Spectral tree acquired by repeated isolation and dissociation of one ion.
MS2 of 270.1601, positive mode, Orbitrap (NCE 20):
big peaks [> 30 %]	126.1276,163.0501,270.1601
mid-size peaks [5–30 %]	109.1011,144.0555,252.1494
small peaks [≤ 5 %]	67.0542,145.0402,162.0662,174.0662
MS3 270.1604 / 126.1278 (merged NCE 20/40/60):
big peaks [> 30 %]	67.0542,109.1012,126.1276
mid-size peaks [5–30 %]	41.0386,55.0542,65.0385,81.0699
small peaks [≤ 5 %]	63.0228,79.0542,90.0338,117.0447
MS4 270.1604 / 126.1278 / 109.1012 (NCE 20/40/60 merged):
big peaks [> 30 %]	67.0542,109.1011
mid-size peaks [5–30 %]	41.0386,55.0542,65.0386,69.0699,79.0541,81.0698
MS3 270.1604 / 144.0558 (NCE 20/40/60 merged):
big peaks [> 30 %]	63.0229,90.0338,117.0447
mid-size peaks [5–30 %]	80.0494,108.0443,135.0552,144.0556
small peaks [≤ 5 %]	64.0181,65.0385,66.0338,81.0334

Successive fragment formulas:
C16H20N3O+, minus C8H4N2O gives C8H16N+, minus H3N gives C8H13+
C16H20N3O+, minus C8H14O gives C8H6N3+
Adduct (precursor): [M+H]+. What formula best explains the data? C16H19N3O. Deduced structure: O=C(c1c[nH]c2cccnc12)N1CCCC1C1CCC1.
